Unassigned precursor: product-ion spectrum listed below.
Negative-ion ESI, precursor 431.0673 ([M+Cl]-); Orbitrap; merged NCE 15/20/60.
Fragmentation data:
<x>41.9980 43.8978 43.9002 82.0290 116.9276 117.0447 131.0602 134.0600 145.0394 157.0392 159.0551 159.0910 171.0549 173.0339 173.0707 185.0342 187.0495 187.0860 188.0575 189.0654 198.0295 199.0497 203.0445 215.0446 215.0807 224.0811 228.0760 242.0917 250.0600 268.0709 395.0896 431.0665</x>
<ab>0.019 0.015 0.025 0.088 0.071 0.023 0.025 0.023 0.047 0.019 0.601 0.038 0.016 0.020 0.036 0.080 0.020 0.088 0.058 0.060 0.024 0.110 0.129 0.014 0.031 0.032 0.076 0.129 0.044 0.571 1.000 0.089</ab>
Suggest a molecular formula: C20H17ClN4O3
Annotated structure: c1(Cl)ccc(NC(=O)Cn2c(=O)cnc3cc(C(=O)NC4CC4)ccc32)cc1
